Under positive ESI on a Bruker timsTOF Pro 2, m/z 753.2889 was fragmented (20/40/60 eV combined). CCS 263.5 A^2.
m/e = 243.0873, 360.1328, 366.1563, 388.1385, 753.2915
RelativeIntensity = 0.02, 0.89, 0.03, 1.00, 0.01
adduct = [2M+Na]+
neutral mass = 365.1488
formula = C19H19N5O3
precursor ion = C38H38N10NaO6+
groups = amide, methoxy, benzene ring
smiles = COc1ccc2c(c1)N(C(=O)C(C)n1nnc(-c3ccccc3)n1)CCO2
